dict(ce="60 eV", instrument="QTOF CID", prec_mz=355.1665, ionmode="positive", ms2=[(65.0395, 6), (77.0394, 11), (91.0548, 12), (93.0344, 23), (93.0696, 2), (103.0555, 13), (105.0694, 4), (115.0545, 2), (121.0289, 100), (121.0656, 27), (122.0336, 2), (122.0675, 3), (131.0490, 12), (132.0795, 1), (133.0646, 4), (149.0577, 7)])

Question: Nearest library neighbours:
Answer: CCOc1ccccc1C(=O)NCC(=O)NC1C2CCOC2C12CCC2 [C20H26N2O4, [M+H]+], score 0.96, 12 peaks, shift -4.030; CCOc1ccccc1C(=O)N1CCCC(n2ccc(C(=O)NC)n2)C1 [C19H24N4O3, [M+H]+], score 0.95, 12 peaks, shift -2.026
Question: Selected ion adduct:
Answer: [M+H]+
Question: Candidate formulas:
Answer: C14H28Cl2N4O2 (+0.8 ppm), C20H22N2O4 (+3.6 ppm), C12H26N4O6S (+5.4 ppm); 64 CHNOPSFCl formulas within 10 ppm
Question: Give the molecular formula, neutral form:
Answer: C20H22N2O4
Question: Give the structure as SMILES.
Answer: C(=O)(NCC(=O)NC1c2ccccc2CC1O)c1ccccc1OCC
